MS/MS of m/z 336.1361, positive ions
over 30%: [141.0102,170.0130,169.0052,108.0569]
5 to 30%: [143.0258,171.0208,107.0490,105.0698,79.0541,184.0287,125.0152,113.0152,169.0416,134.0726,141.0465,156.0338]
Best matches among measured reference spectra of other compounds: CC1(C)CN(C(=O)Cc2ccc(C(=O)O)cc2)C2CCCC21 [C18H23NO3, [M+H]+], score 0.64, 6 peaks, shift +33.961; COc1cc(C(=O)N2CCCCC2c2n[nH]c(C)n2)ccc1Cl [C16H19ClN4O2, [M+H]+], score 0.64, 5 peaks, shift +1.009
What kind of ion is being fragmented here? [M+H]+
Formulas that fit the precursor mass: C18H22ClNO3 (0.0 ppm), C11H21F4N3O2S (-0.7 ppm), C12H25F3NO2PS (-2.2 ppm); 29 CHNOPSFCl formulas within 5 ppm
Formula: C18H22ClNO3
What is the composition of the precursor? C18H23ClNO3+
Q: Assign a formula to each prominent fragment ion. 170.0130 C8H7ClO2+, 169.0052 C8H6ClO2+, 141.0102 C7H6ClO+
Propose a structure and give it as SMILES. CCOc1c(CNCC(O)c2ccccc2)cc(Cl)cc1OC
Instrument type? Orbitrap ID-X
Collision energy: NCE 60
